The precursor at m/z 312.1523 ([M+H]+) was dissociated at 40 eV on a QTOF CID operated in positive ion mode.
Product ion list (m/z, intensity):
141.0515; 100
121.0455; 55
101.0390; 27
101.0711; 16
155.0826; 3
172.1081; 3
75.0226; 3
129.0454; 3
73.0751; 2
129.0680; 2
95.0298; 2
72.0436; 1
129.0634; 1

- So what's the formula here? C15H19F2N3O2
- Which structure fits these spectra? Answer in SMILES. CC(c1cc(F)ccc1F)N(C)CC(=O)N1CCNC(=O)C1
